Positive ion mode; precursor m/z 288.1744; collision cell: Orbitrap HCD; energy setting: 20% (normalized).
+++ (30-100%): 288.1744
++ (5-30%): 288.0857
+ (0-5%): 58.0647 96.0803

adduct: [M+H]+
formula: C21H21N
fragments: 96.0803 C6H10N+; 58.0647 C3H8N+
groups: tertiary amine, benzene ring
smiles: CN1CCC(=C2c3ccccc3C=Cc3ccccc32)CC1
name: Cyproheptadine
